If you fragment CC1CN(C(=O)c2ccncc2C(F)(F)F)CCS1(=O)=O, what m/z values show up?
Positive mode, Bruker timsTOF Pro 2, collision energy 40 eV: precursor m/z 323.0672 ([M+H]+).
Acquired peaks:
{128.0308, 3} <C6H4F2N+>|{144.0258, 2}|{147.0294, 5}
{148.0375, 100} <C6H5F3N+>|{156.0260, 2} <C7H4F2NO+>|{161.0453, 3}
{162.0533, 7}|{174.0530, 3}|{175.0596, 4}
{176.0689, 8}|{217.0592, 4} <C9H8F3N2O+>|{231.0749, 2} <C10H10F3N2O+>
{323.0682, 14} <C12H14F3N2O3S+>
CCS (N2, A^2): 167.5
